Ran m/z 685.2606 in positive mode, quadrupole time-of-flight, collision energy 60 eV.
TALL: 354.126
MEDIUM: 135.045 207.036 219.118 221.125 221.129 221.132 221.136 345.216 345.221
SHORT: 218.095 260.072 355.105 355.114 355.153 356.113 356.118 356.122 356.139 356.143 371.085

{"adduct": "[2M+Na]+", "formula": "C17H21N3O2S", "fragments": "221.129 C12H17N2O2+", "smiles": "Cn1ccc(C(=O)N2CCCC(c3nc(C)c(C)s3)C2)cc1=O", "name": "4-[3-(4,5-dimethyl-1,3-thiazol-2-yl)piperidine-1-carbonyl]-1-methyl-1,2-dihydropyridin-2-one"}
